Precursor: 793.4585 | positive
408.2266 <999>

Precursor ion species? [2M+Na]+. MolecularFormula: C22H31N3O3. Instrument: Bruker timsTOF Pro 2. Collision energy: stepped 20/40/60 eV. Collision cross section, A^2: 273.2.
